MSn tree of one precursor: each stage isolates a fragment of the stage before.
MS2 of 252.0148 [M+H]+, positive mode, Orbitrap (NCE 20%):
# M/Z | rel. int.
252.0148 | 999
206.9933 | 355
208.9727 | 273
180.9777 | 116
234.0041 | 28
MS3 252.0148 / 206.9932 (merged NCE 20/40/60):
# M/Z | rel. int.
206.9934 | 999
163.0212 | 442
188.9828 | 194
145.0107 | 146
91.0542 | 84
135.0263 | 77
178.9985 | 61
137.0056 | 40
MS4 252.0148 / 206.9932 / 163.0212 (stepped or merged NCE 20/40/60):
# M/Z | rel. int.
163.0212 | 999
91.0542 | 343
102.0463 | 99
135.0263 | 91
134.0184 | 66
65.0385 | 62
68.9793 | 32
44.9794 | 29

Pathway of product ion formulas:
C11H10NO2S2+, minus CH3NO gives C10H7OS2+, minus CS gives C9H7OS+
Deduce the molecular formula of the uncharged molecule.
C11H9NO2S2
Propose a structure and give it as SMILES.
O=C1NCCSc2c1sc1ccc(O)cc21
What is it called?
kb NB 142-70
